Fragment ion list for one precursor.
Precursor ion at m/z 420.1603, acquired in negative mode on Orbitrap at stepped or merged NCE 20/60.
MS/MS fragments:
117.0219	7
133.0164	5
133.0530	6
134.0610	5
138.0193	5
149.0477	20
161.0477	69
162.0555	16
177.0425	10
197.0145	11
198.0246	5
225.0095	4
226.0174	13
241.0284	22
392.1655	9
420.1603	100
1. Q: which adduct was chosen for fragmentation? [M-H]-
2. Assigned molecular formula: C20H27N3O5S
3. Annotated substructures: amide, lactam, sulfonamide, benzene ring, piperidine
4. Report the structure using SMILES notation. CC1Oc2ccc(S(=O)(=O)N3CCC(C(=O)NC4CCCC4)CC3)cc2NC1=O
